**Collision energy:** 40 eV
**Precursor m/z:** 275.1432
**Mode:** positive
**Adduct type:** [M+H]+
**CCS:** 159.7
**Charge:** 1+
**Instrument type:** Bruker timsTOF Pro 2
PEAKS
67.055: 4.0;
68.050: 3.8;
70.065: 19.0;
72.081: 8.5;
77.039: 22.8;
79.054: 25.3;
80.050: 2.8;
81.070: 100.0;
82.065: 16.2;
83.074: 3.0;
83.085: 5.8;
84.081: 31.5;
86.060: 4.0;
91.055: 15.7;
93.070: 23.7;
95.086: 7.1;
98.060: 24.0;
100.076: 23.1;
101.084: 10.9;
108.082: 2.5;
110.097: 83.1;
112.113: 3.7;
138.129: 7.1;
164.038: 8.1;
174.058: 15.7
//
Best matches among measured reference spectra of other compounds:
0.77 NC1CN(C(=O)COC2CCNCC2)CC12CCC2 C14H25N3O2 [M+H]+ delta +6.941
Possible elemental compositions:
C12H22N2O3S (+3.0 ppm), C9H20F2N2O5 (+6.9 ppm), C12H22F4S (-7.0 ppm); 17 CHNOPSFCl formulas within 10 ppm
From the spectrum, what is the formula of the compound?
C12H22N2O3S
Major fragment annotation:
110.097 C7H12N+, 84.081 C5H10N+, 81.070 C6H9+
Is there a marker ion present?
70.065 = pyrrolinium (proline/pyrrolidine immonium)
SMILES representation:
CC1CN(S(=O)(=O)N2CC3CCCC3C2)CCO1
Compound:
2-methyl-4-{octahydrocyclopenta[c]pyrrole-2-sulfonyl}morpholine
